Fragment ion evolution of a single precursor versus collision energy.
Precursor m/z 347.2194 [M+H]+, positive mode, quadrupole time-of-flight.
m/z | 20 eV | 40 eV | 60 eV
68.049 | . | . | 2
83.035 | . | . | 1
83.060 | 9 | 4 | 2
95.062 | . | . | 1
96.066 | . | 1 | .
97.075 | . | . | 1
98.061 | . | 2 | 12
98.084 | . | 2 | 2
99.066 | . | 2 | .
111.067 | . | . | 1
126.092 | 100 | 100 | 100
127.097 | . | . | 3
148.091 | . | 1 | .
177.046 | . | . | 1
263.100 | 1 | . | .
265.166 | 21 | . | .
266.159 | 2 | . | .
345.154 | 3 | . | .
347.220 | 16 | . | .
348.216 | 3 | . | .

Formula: C17H26N6O2
Smiles: C1(c2nccn2C)C(CNC(=O)Cc2ccnn2C)OCCN1CC
